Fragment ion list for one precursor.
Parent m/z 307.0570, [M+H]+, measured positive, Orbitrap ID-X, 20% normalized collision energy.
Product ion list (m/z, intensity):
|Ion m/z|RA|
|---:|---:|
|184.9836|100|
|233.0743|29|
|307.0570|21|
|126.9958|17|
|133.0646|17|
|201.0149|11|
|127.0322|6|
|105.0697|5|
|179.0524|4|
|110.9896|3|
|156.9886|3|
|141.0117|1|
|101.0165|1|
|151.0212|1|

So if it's [M+H]+, the molecule itself is 307.0570 - 1.0073 = 306.0497 Da.
The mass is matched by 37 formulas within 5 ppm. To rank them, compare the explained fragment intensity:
C14H14N2O2S2 +0.2 ppm, 100%
C11H15FN2O3S2 -3.6 ppm, 85%
C9H15ClN6S2 +3.0 ppm, 81%
C8H11ClF4N4O2 -3.1 ppm, 76%
Fragment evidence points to C14H14N2O2S2; deviation +0.2 ppm, 9 rings plus double bonds.
Going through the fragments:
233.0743 C12H13N2OS+, loss of C2H2OS
184.9836 C6H5N2OS2+, loss of C8H10O
179.0524 C10H11OS+, loss of C4H4N2OS
133.0646 C9H9O+, loss of C5H6N2OS2
127.0322 C5H7N2S+, loss of C9H8O2S
126.9958 C4H3N2OS+, loss of C10H12OS
105.0697 C8H9+, loss of C6H6N2O2S2
Result: 2-(2-ethoxyphenyl)-3-(1,3-thiazol-2-yl)-1,3-thiazolidin-4-one | C14H14N2O2S2 | N1(c2nccs2)C(=O)CSC1c1ccccc1OCC
